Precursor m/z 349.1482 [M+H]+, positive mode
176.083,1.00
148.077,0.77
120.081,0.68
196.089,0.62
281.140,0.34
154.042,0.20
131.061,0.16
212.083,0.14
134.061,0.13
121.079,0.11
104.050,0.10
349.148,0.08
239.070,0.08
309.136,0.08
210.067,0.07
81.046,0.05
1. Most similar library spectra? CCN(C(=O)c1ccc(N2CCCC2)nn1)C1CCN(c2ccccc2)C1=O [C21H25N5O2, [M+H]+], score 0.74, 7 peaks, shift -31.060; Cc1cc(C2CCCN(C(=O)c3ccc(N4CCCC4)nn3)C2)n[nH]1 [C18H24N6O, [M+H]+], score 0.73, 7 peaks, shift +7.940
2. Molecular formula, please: C17H18F2N4O2
3. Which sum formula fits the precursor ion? C17H19F2N4O2+
4. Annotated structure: C(F)(F)Oc1cccc(C)c1NC(=O)c1ccc(N2CCCC2)nn1
5. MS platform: Bruker timsTOF Pro 2
6. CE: 40 eV
7. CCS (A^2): 185.5
